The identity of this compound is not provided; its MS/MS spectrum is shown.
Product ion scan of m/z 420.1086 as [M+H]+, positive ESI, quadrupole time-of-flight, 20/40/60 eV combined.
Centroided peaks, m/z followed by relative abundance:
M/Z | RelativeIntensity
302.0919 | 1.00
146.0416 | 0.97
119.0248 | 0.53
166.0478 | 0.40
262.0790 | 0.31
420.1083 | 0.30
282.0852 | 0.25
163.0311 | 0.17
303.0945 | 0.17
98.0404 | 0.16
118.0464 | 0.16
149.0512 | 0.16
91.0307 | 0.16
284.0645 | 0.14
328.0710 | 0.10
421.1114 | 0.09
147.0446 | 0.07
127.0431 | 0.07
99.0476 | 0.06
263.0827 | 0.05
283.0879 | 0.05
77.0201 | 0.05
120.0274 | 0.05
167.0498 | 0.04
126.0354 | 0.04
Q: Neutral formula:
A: C19H13F4N5O2
Q: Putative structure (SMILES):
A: N#Cc1ccc(C(=O)N2CCC(c3nc(-c4ccc(F)cc4)no3)(C(F)(F)F)C2)[nH]1
